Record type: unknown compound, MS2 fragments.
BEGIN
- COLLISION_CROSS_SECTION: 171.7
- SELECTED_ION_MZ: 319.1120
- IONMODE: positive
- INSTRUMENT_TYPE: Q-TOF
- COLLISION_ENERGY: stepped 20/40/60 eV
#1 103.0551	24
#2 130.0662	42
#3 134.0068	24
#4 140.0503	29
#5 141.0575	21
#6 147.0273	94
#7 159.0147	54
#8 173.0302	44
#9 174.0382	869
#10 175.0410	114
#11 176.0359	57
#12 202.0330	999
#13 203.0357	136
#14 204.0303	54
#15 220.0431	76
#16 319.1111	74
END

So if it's [M+H]+, the molecule itself is 319.1120 - 1.0073 = 318.1047 Da.
For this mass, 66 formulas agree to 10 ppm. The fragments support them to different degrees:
C9H24ClN4O2PS +0.4 ppm, 82%
C16H18N2O3S +2.9 ppm, 88%
C14H15FN6S -4.9 ppm, 83%
Formula C16H18N2O3S matches the most product ion signal (+2.9 ppm, 9 rings plus double bonds).
Assigned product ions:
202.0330 C11H8NOS+, loss of C5H11NO2
176.0359 C9H6NO3+, loss of C7H13NS
174.0382 C10H8NS+, loss of C6H11NO3
173.0302 C10H7NS+, loss of C6H12NO3
159.0147 C9H5NS+, loss of C7H14NO3
130.0662 C9H8N+, loss of C7H11NO3S
Here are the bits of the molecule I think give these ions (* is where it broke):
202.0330 *C(=O)c1cccc(-c2nc(C)cs2)c1
176.0359 *c1cccc(C(=O)N(*)CC(=O)O)c1
174.0382 *c1cccc(-c2nc(C)cs2)c1
173.0302 *c1cccc(-c2nc(C)cs2)c1
Structure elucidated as n1c(C)csc1-c1cccc(C(=O)N(CCC)CC(=O)O)c1; its formula is C16H18N2O3S.
